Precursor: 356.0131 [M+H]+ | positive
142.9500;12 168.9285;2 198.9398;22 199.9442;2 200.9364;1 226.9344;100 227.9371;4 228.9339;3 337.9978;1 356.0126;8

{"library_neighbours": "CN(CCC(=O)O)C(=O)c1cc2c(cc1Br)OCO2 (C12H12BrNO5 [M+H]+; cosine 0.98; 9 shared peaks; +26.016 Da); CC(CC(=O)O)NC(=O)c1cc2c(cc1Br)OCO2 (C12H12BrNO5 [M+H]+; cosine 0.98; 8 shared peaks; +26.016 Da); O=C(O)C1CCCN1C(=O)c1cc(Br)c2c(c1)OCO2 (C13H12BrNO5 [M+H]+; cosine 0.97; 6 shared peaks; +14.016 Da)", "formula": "C14H14BrNO5", "fragments": "226.9344 C8H4BrO3+; 198.9398 C7H4BrO2+; 142.9500 C5H4Br+", "smiles": "O=C(O)C1CCCN(C(=O)c2cc3c(cc2Br)OCO3)C1", "instrument": "Bruker timsTOF Pro 2", "collision_energy": "20/40/60 eV combined", "ccs": "164.1"}
